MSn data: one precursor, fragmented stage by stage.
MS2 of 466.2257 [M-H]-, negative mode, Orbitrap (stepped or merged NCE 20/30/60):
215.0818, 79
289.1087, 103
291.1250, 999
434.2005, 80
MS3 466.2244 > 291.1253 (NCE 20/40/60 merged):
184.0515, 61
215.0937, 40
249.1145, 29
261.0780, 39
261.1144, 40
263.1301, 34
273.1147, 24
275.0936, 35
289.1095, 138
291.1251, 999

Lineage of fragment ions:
C28H28N5O2- -(C11H13NO)-> C17H15N4O-
Top-ranked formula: C28H29N5O2
Best-matching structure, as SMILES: [nH]1cc(CCNC(=O)CCc2c(OC)nc3c(c(C)nn3-c3ccccc3)c2C)c2ccccc12
Give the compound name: N-[2-(1H-INDOL-3-YL)ETHYL]-3-{6-METHOXY-3,4-DIMETHYL-1-PHENYL-1H-PYRAZOLO[3,4-B]PYRIDIN-5-YL}PROPANAMIDE
